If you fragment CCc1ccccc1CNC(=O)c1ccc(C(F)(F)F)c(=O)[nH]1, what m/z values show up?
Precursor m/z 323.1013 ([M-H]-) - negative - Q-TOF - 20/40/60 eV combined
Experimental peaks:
Abundant (above 30% of base peak): 162.0174 [C6H3F3NO-]	323.1017 [C16H14F3N2O2-]
Less abundant (5-30%): 94.0106	94.9948	114.0160 [C5H2F2N-]	142.0111 [C6H2F2NO-]
Low abundance (below 5%): 74.0043	122.0049 [C6HFNO-]
CCS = 177.1
